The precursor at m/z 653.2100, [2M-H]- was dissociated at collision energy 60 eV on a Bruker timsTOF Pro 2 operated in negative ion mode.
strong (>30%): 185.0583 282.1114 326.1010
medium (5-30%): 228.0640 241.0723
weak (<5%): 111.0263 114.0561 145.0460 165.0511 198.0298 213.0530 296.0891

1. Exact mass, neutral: 327.1082
2. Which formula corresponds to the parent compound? C16H16F3NO3
3. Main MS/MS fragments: 326.1010 C16H15F3NO3-, 282.1114 C15H15F3NO-, 228.0640 C11H9F3NO-, 185.0583 C10H8F3-
4. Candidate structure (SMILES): O=C(O)C1CCN(C(=O)C2CC2c2ccc(C(F)(F)F)cc2)C1
